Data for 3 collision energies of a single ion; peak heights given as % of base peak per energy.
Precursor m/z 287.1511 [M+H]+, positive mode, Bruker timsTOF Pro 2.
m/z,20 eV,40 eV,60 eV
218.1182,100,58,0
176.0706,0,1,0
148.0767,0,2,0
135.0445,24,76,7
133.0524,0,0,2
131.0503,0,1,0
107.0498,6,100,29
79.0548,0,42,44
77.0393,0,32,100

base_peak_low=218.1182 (C13H16NO2+); base_peak_high=77.0393 (C6H5+)
Question: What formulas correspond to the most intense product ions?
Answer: 218.1182 C13H16NO2+; 135.0445 C8H7O2+; 107.0498 C7H7O+; 79.0548 C6H7+; 77.0393 C6H5+
Question: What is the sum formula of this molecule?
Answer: C15H18N4O2
Question: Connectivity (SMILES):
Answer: O=C(c1ccoc1C1CC1)N1CCCC1Cn1cncn1
